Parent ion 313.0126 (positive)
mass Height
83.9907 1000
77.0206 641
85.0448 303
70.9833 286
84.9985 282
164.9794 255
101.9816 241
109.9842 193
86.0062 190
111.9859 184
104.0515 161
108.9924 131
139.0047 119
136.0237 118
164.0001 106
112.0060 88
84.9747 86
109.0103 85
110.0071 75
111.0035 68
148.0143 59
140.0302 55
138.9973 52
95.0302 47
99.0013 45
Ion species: [M+H]+. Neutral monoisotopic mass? 312.0050. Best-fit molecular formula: C9H10F2N2O4S2. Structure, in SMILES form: O=C(O)c1ncsc1S(=O)(=O)NCCC1CC1(F)F. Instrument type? Bruker timsTOF Pro 2. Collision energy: 60 eV. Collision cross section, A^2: 155.7.
